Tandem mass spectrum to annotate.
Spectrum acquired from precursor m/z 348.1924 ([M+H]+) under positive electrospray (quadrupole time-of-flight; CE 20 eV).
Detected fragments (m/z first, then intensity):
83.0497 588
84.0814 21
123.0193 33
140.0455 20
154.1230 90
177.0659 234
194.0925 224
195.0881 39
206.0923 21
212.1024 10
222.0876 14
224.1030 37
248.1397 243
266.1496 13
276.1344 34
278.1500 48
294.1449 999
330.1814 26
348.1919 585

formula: C18H25N3O4
smiles: CCC1CN(C(=O)c2cnc(OCC3CC3)cn2)CC2(CCOC2)O1
